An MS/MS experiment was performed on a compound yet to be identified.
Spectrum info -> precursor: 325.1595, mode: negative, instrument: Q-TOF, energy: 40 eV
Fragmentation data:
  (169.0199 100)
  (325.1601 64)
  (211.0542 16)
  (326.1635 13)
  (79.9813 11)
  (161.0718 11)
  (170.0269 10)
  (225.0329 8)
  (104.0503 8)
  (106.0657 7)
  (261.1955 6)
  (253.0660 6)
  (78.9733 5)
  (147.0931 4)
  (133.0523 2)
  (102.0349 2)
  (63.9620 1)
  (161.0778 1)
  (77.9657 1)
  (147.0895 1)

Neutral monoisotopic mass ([M-H]-): 325.1595 + 1.0073 = 326.1668 Da
Considering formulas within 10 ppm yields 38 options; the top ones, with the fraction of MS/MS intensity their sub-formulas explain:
C16H26N2O3S +1.1 ppm, 93%
C17H19FN6 +3.8 ppm, 74%
C12H22N8OS +9.3 ppm, 79%
Fragment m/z 79.9813 (H2NO2S-) is derivable from C16H26N2O3S only; C12H22N8OS lacks the atoms for it.
C16H26N2O3S accounts for the largest share of fragment intensity and is selected (+1.1 ppm, RDBE 5).
Taking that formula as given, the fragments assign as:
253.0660 C11H13N2O3S-, loss of C5H12
225.0329 C9H9N2O3S-, loss of C7H16
211.0542 C9H11N2O2S-, loss of C7H14O
169.0199 C7H7NO2S-, loss of C9H18NO
106.0657 C7H8N-, loss of C9H17NO3S
79.9813 H2NO2S-, loss of C16H23NO
78.9733 HNO2S-, loss of C16H24NO
For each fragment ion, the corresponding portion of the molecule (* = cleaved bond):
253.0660 *CN(CC)C(=O)Cc1ccc(S(N)(=O)=O)cc1
169.0199 *Cc1ccc(S(N)(=O)=O)cc1
79.9813 *S(N)(=O)=O
78.9733 *S(N)(=O)=O
Hit: N-ethyl-N-(2-ethylbutyl)-2-(4-sulfamoylphenyl)acetamide, C16H26N2O3S, CCC(CC)CN(CC)C(=O)Cc1ccc(S(N)(=O)=O)cc1
